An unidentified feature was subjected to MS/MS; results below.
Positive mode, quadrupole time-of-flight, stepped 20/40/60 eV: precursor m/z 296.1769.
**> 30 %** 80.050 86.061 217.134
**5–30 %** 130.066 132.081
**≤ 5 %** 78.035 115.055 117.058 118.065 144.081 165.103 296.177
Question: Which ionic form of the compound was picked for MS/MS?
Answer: [M+H]+
Question: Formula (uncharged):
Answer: C18H21N3O
Question: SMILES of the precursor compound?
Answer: c1ccc2c(CC3COCCN3Cc3cc[nH]c3)c[nH]c2c1
